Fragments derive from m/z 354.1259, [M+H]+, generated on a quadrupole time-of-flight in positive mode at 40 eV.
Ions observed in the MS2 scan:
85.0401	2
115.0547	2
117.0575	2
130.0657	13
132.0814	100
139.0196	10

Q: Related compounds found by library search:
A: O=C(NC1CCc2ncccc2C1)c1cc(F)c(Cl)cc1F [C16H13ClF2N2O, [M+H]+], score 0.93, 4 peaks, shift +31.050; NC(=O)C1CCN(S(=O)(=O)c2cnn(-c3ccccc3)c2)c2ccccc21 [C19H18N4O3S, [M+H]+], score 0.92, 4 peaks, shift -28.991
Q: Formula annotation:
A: C19H16FN3O3
Q: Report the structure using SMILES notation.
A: Cc1nnc(C2Cc3ccccc3CN2C(=O)c2c(O)cccc2F)o1
Q: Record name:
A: 3-fluoro-2-[3-(5-methyl-1,3,4-oxadiazol-2-yl)-1,2,3,4-tetrahydroisoquinoline-2-carbonyl]phenol
